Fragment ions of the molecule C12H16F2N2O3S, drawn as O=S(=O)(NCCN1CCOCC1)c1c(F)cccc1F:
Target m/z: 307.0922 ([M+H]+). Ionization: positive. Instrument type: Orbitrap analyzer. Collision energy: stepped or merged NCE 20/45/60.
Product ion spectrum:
strong (>30%): 114.091 307.093
medium (5-30%): 42.034 70.065 84.081 100.076 129.015 141.026 176.982 220.024
weak (<5%): 86.096 88.076
